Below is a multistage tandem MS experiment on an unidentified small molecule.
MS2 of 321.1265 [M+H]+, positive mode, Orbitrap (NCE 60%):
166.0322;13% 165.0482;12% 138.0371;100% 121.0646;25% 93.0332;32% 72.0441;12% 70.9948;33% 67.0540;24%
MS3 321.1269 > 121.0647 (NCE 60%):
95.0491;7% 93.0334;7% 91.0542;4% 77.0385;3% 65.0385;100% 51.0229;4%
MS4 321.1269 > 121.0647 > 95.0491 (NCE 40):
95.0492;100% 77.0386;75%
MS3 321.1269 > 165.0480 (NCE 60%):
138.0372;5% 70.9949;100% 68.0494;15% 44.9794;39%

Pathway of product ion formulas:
C16H21N2O3S+ -(C8H12N2O2S)-> C8H9O+ -(C2H2)-> C6H7O+
C16H21N2O3S+ -(C8H12O3)-> C8H9N2S+
1. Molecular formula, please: C16H20N2O3S
2. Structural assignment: O=C(Cc1csc(C2CC2)n1)NC1C2CCC(C2)C1C(=O)O
